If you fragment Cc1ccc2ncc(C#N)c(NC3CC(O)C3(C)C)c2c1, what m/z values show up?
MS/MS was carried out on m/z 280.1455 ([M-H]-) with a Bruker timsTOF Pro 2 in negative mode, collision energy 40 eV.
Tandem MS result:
intense (above 30% of base peak): 181.077 [C12H9N2-], 182.073 [C11H8N3-]
moderate (5-30%): 193.064, 208.088 [C13H10N3-]
faint (below 5%): 167.059, 180.060, 206.073 [C13H8N3-], 236.120 [C15H14N3-]
Ion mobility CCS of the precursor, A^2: 169.0
